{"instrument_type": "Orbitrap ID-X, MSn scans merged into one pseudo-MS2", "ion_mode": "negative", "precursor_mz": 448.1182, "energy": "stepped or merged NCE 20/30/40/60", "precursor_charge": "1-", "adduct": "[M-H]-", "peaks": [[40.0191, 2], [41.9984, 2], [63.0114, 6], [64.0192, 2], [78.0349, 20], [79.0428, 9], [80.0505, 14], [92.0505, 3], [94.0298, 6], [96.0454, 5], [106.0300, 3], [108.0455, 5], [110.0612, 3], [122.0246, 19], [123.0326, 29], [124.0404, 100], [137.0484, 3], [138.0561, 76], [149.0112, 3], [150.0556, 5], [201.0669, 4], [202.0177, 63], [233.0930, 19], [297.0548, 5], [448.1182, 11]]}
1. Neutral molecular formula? C20H23N3O7S
2. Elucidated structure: COC(=O)c1cc(S(=O)(=O)N2CCCC2C(=O)Nc2ccc3c(c2)OCCO3)cn1C
